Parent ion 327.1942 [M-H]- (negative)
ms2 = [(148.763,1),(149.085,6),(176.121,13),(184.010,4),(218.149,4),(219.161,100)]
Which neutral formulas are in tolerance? C17H24N6O (+1.0 ppm), C16H28F4O2 (-3.2 ppm), C16H28N2O5 (+5.0 ppm), C13H30ClFN4O2 (-8.1 ppm); 25 CHNOPSFCl formulas within 10 ppm
Assigned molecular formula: C17H24N6O
Key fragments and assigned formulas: 219.161 C12H19N4-, 176.121 C10H14N3-, 149.085 C7H9N4-
Note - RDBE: 9
In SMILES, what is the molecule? CC(C)c1n[nH]c(C2CN(C(=O)Cn3cccn3)CC2C2CC2)n1
MS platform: Bruker timsTOF Pro 2
CE: 40 eV
CCS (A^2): 194.8
